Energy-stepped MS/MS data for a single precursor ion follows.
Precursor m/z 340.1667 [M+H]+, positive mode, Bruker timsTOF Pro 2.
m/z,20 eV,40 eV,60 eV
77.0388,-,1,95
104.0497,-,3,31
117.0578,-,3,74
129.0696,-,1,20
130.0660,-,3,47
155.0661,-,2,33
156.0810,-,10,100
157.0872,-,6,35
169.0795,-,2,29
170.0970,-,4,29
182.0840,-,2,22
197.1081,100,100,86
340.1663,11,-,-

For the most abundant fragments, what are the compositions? 197.1081 C13H13N2+; 182.0840 C12H10N2+; 104.0497 C7H6N+; 77.0388 C6H5+. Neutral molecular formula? C19H21N3O3. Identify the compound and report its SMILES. O=C1CCC(C(=O)OCc2nn(-c3ccccc3)c3c2CCC3)CN1.
